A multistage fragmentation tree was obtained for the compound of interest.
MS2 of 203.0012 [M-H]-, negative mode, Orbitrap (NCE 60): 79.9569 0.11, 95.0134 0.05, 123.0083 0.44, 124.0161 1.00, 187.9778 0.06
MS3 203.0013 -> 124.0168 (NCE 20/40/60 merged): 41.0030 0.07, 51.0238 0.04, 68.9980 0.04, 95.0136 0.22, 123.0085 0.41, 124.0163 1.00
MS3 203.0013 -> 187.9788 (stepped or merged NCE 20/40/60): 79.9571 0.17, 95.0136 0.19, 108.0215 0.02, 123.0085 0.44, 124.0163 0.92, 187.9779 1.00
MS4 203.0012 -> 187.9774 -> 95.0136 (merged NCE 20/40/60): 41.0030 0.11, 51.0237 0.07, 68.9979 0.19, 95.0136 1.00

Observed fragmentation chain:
C7H7O5S- -(CH3)-> C6H4O5S-
Formula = C7H8O5S
Class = Methoxyphenols
Smiles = S(=O)(=O)(O)c1ccc(O)c(OC)c1
Name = 4-hydroxy-3-methoxybenzenesulfonic acid
